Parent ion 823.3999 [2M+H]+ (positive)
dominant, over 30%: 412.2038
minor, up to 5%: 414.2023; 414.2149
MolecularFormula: C23H26FN3O3. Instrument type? Bruker timsTOF Pro 2. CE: 20 eV. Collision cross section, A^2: 284.8.
